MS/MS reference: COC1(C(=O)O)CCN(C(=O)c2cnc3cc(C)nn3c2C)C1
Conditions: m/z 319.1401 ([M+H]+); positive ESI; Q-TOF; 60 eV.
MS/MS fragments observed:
LARGE | 78.035 [C5H4N+], 105.045, 119.061, 146.072 [C8H8N3+], 174.067 [C9H8N3O+]
MEDIUM | 68.051 [C4H6N+], 86.061 [C4H8NO+], 92.051 [C6H6N+], 93.046, 100.076 [C5H10NO+], 106.053, 108.056, 110.072, 131.049
SMALL | 103.030, 147.057
